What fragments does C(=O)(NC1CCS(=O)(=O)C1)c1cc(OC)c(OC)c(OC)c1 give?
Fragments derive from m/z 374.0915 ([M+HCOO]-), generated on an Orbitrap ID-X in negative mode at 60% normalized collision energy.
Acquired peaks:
41.9980; 10 (CNO-) | 44.9977; 13 | 63.9619; 100 (O2S-) | 64.9697; 3 (HO2S-) | 78.9853; 57 (CH3O2S-) | 153.0550; 3 (C8H9O3-) |
166.0627; 5 (C9H10O3-) | 210.0764; 2 (C10H12NO4-) | 236.0920; 3 (C12H14NO4-)
